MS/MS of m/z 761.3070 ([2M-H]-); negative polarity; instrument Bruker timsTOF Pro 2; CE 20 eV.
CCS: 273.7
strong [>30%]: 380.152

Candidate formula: C22H23NO5.
